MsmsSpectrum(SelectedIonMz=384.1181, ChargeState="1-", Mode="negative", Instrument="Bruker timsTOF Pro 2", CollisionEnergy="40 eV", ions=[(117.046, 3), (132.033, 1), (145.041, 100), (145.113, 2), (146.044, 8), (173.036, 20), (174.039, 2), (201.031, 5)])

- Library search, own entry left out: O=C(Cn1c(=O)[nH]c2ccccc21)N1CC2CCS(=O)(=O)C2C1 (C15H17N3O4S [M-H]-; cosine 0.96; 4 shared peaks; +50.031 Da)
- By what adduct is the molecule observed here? [M-H]-
- Anyone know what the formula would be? C17H18F3N3O4
- Best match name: 1-{2-[2-methyl-6-(2,2,2-trifluoroethyl)morpholin-4-yl]-2-oxoethyl}-1,2,3,4-tetrahydroquinoxaline-2,3-dione
- Inferred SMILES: c12ccccc1[nH]c(=O)c(=O)n2CC(=O)N1CC(C)OC(CC(F)(F)F)C1
